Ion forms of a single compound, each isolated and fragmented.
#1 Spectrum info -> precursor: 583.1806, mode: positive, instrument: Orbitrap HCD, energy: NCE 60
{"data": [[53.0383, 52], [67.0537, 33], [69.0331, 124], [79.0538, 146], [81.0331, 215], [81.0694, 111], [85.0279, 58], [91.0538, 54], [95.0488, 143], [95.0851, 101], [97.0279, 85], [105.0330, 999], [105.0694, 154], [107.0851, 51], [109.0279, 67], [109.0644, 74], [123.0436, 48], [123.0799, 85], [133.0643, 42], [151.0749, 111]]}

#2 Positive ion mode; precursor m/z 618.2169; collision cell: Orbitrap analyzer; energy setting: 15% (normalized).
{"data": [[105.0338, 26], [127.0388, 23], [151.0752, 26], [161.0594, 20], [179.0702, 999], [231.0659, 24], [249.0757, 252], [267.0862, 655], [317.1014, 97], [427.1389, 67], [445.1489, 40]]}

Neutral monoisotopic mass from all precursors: 600.1839 from 583.1806 as [M+H-H2O]+, 600.1831 from 618.2169 as [M+NH4]+.
1. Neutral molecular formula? C30H32O13
2. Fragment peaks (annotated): from the [M+NH4]+ precursor, 427.1389 C23H23O8+, 317.1014 C17H17O6+, 267.0862 C13H15O6+, 249.0757 C13H13O5+, 179.0702 C10H11O3+
3. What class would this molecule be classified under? Lipids and lipid-like molecules > Prenol lipids
4. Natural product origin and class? Terpenoids; Monoterpenoids; Pinane monoterpenoids
5. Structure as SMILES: CC12CC3(O)OC(O1)C1(COC(=O)c4ccc(O)cc4)C3CC21OC1OC(COC(=O)c2ccccc2)C(O)C(O)C1O
6. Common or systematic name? Benzoyloxypaeoniflorin
7. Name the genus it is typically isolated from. Paeonia
